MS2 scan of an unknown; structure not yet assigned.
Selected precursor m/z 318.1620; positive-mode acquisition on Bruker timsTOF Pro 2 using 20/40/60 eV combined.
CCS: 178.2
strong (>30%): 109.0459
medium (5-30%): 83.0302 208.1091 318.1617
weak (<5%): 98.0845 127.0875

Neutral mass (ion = [M+H]+): 318.1620 - 1.0073 = 317.1547 Da.
31 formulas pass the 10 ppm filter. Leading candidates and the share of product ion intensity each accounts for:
C10H20FN9S +0.3 ppm, 100%
C14H21F2N3O3 -1.2 ppm, 100%
C17H20FN3O2 +2.4 ppm, 100%
C12H18F3N7 -9.0 ppm, 100%
The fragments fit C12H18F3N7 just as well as C17H20FN3O2, but the true formula is C17H20FN3O2 (+2.4 ppm, RDBE 9).
Peak-by-peak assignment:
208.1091 C10H14N3O2+, loss of C7H7F
127.0875 C6H11N2O+, loss of C11H10FNO
109.0459 C7H6F+, loss of C10H15N3O2; fluorobenzyl
Likely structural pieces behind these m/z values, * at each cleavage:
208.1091 *N1CCN(C(=O)c2cc(C)on2)C(C)C1
127.0875 *C(=O)N1CCN(*)CC1C
109.0459 *Cc1ccc(F)cc1
Match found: C17H20FN3O2 / C1CN(C(=O)c2cc(C)on2)C(C)CN1Cc1ccc(F)cc1
